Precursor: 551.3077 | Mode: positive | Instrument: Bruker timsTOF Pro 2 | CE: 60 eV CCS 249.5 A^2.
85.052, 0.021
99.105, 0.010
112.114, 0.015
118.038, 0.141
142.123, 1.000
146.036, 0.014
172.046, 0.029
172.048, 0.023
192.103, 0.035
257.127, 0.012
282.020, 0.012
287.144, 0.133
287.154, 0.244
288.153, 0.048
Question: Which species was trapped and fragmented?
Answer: [2M+Na]+
Question: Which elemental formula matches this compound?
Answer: C13H20N4O2
Question: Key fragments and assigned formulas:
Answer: 142.123 C8H16NO+, 118.038 C4H5N3Na+
Question: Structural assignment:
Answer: CCC1CN(C(C)C(=O)Nc2ncccn2)CCO1
